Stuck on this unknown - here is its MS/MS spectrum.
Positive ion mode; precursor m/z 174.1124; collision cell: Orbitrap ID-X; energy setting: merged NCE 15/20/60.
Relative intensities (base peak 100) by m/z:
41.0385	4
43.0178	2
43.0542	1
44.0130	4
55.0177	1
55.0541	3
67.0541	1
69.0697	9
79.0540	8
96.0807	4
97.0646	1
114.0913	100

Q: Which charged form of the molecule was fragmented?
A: [M+H]+
Q: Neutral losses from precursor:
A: C2H4O2 (acetic acid) to 114.0913
Q: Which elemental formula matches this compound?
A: C8H15NO3
Q: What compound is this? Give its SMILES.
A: CC(=O)NCCCCCC(=O)O
Q: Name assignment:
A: 6-Acetamidohexanoic acid
